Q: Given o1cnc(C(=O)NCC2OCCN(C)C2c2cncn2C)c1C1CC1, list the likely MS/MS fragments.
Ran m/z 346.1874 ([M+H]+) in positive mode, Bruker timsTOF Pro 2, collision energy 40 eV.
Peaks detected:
80.050 [3]
83.061 [8]
95.061 [8]
96.045 [6]
96.068 [8]
108.045 [10]
109.077 [13]
112.076 [82]
123.092 [2]
125.072 [100]
136.040 [36]
137.072 [13]
182.130 [16]
194.130 [5]
271.120 [3]
289.129 [28]
